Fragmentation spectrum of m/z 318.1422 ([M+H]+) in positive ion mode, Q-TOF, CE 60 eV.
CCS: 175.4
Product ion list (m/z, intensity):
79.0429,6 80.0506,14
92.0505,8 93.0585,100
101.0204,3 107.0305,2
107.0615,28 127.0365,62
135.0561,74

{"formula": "C17H17F2N3O", "name": "3-cyclopropyl-3-[(2,4-difluorophenyl)methyl]-1-[(pyridin-4-yl)methyl]urea", "smiles": "O=C(NCc1ccncc1)N(Cc1ccc(F)cc1F)C1CC1"}
